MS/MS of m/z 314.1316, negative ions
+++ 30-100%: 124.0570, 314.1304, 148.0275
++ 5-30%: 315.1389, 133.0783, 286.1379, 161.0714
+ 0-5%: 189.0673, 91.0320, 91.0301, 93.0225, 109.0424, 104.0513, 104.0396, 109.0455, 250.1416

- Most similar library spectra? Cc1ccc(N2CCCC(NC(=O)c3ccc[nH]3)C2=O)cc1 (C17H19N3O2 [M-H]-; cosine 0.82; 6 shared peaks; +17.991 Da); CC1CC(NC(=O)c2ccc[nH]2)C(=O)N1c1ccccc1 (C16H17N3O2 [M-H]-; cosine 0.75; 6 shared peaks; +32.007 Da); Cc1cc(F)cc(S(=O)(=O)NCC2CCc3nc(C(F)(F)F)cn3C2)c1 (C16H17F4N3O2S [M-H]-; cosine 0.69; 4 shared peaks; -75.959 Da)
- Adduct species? [M-H]-
- Which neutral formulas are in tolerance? C17H18FN3O2 (+1.8 ppm), C15H23FNO3P (-3.4 ppm), C14H22ClF4N (+3.8 ppm), C14H22FN3O2S (-8.9 ppm); 34 CHNOPSFCl formulas within 10 ppm
- What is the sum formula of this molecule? C17H18FN3O2
- Report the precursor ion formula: C17H17FN3O2-
- Key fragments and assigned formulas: 286.1379 C16H17FN3O-; 148.0275 C7H4N2O2-; 124.0570 C7H7FN-
- List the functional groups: amide, lactam, benzene ring, aryl fluoride
- Propose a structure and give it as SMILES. Cc1ccc(F)c(N2CCCC(NC(=O)c3ccc[nH]3)C2=O)c1
- Give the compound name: N-[1-(2-fluoro-5-methylphenyl)-2-oxopiperidin-3-yl]-1H-pyrrole-2-carboxamide
- MS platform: Bruker timsTOF Pro 2
- CE: stepped 20/40/60 eV
- CCS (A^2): 174.7
